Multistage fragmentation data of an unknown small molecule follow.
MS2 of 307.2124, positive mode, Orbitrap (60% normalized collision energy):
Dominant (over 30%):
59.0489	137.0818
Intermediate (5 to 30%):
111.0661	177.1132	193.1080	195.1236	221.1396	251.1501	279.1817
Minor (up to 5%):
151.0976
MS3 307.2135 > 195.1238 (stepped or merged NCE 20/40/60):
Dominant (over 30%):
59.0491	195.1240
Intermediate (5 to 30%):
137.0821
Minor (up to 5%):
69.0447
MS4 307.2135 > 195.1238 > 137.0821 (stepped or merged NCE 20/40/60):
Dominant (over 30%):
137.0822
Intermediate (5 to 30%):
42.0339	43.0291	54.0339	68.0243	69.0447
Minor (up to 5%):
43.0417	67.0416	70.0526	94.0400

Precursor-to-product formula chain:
C16H27N4O2+ -(C7H12O)-> C9H15N4O+ -(C3H6O)-> C6H9N4+
adduct	[M+H]+
formula	C16H26N4O2
smiles	COCCn1c(C2CCC2)nnc1N1CCOC2(CCC2)C1
